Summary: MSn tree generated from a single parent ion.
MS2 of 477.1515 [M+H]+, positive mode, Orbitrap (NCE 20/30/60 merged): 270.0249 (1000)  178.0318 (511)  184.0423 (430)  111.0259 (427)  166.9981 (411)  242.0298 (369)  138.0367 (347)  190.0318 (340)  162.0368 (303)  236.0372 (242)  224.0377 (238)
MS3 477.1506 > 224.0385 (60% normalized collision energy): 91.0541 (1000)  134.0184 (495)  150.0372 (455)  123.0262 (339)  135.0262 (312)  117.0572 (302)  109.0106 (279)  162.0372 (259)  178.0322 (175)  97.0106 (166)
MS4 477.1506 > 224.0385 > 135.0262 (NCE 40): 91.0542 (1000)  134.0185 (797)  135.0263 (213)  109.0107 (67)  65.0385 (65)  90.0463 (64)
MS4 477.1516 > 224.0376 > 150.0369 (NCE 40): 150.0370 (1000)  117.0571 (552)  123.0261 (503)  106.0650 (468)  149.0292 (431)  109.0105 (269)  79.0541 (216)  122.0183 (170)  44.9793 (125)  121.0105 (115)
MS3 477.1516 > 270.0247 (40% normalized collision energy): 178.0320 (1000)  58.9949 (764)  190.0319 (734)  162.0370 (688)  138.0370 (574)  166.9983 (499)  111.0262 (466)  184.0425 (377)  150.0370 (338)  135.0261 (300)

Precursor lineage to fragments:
C23H29N2O5S2+ -(C13H19NO2S)-> C10H10NO3S+ -(C2H2O3)-> C8H8NS+
C23H29N2O5S2+ -(C12H17NO2)-> C11H12NO3S2+
Formula	C23H28N2O5S2
Class	Organic acids and derivatives > Carboxylic acids and derivatives > Amino acids, peptides, and analogues
Smiles	CCOC(=O)C(CCc1ccccc1)NC1CSC(c2cccs2)CN(CC(=O)O)C1=O
Name	Temocapril
